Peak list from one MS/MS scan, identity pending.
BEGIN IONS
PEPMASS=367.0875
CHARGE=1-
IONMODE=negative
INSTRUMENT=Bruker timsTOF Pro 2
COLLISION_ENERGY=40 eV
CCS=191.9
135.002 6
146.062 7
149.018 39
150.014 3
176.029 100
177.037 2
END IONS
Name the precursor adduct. [M-H]-
Assigned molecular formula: C18H16N4O3S
Groups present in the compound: carboxylic acid; amide; benzene ring; piperazine; thiophene; pyrimidine
Putative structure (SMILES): s1ccc2c(N3CCN(C(=O)c4cccc(C(=O)O)c4)CC3)ncnc12
